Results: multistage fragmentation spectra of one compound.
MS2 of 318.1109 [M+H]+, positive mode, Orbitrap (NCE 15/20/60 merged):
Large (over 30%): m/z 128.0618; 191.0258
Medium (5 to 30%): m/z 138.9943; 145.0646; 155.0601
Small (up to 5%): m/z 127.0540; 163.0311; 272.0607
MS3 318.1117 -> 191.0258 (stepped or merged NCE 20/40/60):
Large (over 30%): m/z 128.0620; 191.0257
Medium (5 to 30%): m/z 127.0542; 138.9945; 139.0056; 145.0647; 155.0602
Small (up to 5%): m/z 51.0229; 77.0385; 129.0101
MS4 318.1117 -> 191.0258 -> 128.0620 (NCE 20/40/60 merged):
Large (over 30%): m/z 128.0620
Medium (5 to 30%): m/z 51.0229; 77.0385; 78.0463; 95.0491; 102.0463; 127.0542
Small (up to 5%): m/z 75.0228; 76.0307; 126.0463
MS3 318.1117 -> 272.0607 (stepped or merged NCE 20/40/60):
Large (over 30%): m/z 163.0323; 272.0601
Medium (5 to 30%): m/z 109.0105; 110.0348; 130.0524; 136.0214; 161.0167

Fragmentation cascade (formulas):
C15H17ClN5O+ -(C4H9N5)-> C11H8ClO+ -(CClO)-> C10H8+
- MolecularFormula: C15H16ClN5O
- What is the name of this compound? N-{[5-(2-chlorophenyl)furan-2-yl]methyl}-1-propyl-1H-tetrazol-5-amine
- In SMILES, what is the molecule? CCCn1nnnc1NCc1ccc(-c2ccccc2Cl)o1
